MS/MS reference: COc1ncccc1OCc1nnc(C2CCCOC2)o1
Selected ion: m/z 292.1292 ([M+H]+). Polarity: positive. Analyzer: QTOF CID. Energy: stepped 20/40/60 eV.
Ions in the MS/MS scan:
292.130;100
182.106;14
168.090;31
125.048;25
124.040;29
96.045;13
79.043;11
